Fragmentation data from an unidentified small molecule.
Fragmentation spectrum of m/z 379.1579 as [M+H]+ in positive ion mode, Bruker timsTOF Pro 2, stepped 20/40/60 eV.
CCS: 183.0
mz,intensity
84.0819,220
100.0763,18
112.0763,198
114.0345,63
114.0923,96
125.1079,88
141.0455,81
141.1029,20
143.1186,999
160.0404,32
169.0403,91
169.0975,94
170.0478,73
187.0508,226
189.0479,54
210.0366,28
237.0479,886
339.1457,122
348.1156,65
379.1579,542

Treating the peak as [M+H]+ leaves a neutral of 379.1579 - 1.0073 = 378.1506 Da.
For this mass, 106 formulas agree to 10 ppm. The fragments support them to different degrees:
C18H20F2N4O3 +0.7 ppm, 96%
C11H20F2N10OS -1.1 ppm, 95%
C13H18N10O4 -1.7 ppm, 96%
C22H23N2O2P +2.4 ppm, 96%
Explained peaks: C18H20F2N4O3 ties C13H18N10O4. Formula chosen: C18H20F2N4O3 (+0.7 ppm, RDBE 10).
With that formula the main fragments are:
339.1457 C18H19N4O3+, loss of F2H2
237.0479 C11H7F2N2O2+, loss of C7H14N2O
170.0478 C10H6N2O+, loss of C8H15F2N2O2
169.0975 C8H13N2O2+, loss of C10H8F2N2O
143.1186 C7H15N2O+, loss of C11H6F2N2O2
125.1079 C7H13N2+, loss of C11H8F2N2O3
114.0923 C6H12NO+, loss of C12H9F2N3O2
112.0763 C6H10NO+, loss of C12H11F2N3O2
84.0819 C5H10N+, loss of C13H11F2N3O3; tetrahydropyridinium (piperidine type)
Bond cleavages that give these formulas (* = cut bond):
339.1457 *C(*)Oc1cccc(-c2n[nH]cc2C(=O)N2CCCC(C(=O)NC)C2)c1
237.0479 *C(=O)c1c[nH]nc1-c1cccc(OC(F)F)c1
170.0478 *C(=O)c1c[nH]nc1-c1cccc(*)c1
169.0975 *C(=O)N1CCCC(C(=O)NC)C1
Best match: 1-{3-[3-(difluoromethoxy)phenyl]-1H-pyrazole-4-carbonyl}-N-methylpiperidine-3-carboxamide (C18H20F2N4O3), SMILES CNC(=O)C1CCCN(C(=O)c2c[nH]nc2-c2cccc(OC(F)F)c2)C1
